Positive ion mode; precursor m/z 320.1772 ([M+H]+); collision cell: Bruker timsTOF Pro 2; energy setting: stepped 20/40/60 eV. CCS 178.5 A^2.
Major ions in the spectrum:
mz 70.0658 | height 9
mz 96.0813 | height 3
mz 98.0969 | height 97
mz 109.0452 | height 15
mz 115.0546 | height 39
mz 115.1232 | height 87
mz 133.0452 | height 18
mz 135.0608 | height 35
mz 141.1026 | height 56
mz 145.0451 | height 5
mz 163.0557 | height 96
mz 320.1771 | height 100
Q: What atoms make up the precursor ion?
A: C17H23FN3O2+
Q: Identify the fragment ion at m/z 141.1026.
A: C7H13N2O+
Q: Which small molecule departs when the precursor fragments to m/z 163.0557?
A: C7H15N3O
Q: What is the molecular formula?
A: C17H22FN3O2
Q: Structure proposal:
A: CC(NC(=O)NC1CCN(C)CC1)c1cc2cc(F)ccc2o1
